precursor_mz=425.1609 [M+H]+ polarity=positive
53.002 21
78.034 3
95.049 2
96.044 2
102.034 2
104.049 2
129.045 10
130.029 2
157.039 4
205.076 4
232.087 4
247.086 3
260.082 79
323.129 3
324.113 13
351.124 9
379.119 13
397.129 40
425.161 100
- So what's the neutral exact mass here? 424.1535
- So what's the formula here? C25H20N4O3
- Identify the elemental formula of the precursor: C25H21N4O3+
- What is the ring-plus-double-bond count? 18
- Functional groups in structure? ester; amide; benzene ring; pyridine; pyrimidine
- Annotated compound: ETHYL 3-[2-PHENYL-4-(PYRIDIN-4-YL)PYRIMIDINE-5-AMIDO]BENZOATE
- Can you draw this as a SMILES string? CCOC(=O)c1cccc(NC(=O)c2cnc(-c3ccccc3)nc2-c2ccncc2)c1
- Instrument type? Orbitrap ID-X, MSn scans merged into one pseudo-MS2
- Collision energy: merged NCE 20/40/45/60
